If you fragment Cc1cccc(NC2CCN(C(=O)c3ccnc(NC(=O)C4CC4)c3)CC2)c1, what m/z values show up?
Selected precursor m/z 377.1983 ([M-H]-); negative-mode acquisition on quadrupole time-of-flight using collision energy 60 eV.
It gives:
84.0449: 9 <C4H6NO->, 93.0462: 46 <C5H5N2->, 106.0655: 100 <C7H8N->, 108.0464: 6 <C6H6NO->, 119.0264: 6, 130.0657: 31 <C9H8N->, 132.0818: 93 <C9H10N->, 136.0529: 4, 146.0699: 8 <C8H8N3->, 148.0500: 11 <C7H6N3O->, 160.0621: 8 <C9H8N2O->, 161.0589: 5, 161.0738: 9, 187.0500: 8 <C10H7N2O2->, 188.0814: 6 <C10H10N3O->, 200.0855: 6, 202.0985: 12 <C11H12N3O->, 216.0751: 4 <C11H10N3O2->, 270.1229: 11 <C15H16N3O2->, 291.1600: 5 <C18H19N4->
